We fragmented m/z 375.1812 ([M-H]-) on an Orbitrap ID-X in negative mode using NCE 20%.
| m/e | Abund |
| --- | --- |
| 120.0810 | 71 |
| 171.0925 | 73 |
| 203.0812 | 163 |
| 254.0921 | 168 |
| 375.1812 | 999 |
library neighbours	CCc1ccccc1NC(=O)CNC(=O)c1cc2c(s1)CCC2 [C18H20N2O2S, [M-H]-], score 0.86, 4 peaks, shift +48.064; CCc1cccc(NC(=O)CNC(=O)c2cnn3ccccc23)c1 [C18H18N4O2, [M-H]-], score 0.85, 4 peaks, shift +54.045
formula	C22H24N4O2
fragments	254.0921 C14H12N3O2-; 203.0812 C11H11N2O2-; 171.0925 C11H11N2-
rdbe	13
smiles	Cc1cccc(C)c1NC(=O)CNC(=O)c1cnn(Cc2ccccc2)c1C
